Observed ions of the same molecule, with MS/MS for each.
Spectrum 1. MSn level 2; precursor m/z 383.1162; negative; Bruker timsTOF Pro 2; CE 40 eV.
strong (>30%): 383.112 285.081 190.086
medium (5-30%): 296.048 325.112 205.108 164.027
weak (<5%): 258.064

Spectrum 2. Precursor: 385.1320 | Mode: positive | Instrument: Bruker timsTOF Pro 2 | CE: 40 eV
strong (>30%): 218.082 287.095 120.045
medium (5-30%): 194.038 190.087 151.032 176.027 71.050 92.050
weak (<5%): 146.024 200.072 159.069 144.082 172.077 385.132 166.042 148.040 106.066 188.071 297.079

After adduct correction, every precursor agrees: 384.1235 from 383.1162 as [M-H]-; 384.1247 from 385.1320 as [M+H]+.
1. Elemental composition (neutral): C21H21ClN2O3
2. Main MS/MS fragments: from the [M-H]- precursor, 190.086 C11H12NO2-, 164.027 C9H7ClN-
3. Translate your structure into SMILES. O=C(Nc1cccc(C(=O)N2CCc3cc(Cl)ccc3C2)c1)C1CCCO1
